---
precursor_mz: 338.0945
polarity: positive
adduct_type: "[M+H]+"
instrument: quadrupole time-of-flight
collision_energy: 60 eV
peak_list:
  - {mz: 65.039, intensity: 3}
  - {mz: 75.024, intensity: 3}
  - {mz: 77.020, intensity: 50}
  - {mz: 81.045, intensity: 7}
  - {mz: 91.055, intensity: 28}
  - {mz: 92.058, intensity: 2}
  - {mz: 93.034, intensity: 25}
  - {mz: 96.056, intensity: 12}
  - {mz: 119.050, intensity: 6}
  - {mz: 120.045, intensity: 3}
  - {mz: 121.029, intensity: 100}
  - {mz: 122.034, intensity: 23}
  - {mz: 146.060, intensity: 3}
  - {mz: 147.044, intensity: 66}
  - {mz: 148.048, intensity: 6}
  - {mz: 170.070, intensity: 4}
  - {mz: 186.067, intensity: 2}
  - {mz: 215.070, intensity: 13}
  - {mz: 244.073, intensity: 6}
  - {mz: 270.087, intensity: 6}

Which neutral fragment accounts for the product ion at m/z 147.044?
C6H7F2N3O2
Assigned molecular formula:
C15H13F2N3O4
Calculate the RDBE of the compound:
10
Report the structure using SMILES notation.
C(C(=O)O)n1ccc(NC(=O)c2ccc(OC3CC3(F)F)cc2)n1
Any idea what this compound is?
2-{3-[4-(2,2-difluorocyclopropoxy)benzamido]-1H-pyrazol-1-yl}acetic acid
